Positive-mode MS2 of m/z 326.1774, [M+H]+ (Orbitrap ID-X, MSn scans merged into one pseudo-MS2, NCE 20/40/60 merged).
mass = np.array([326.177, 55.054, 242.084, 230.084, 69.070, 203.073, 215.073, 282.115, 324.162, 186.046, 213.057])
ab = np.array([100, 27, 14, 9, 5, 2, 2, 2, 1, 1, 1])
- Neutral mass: 325.1703
- Molecular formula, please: C18H20FN5
- Which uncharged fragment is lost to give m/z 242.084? C6H12
- Which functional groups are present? benzene ring, piperidine, pyrazole, pyrimidine, aryl fluoride
- Top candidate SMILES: CC1CC(C)CN(c2ncnc3c2cnn3-c2ccc(F)cc2)C1
